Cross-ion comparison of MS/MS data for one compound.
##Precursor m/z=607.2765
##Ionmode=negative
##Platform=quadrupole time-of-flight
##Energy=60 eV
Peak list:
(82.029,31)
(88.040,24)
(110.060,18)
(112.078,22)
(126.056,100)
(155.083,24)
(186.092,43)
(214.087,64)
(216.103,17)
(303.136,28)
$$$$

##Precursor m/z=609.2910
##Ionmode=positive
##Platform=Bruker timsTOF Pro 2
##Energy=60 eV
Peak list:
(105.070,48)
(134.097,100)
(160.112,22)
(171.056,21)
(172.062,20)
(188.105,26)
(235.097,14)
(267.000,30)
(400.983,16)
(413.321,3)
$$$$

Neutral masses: 304.1419 from 607.2765 as [2M-H]-; 304.1419 from 609.2910 as [2M+H]+.
Formula	C16H20N2O4
Fragments	from the [2M+H]+ precursor, 188.105 C12H14NO+; 172.062 C7H10NO4+; 160.112 C11H14N+; 134.097 C9H12N+; 105.070 C8H9+
Name	2-{N-methyl-1-[5-oxo-1-(2-phenylethyl)pyrrolidin-3-yl]formamido}acetic acid
Smiles	CN(CC(=O)O)C(=O)C1CC(=O)N(CCc2ccccc2)C1
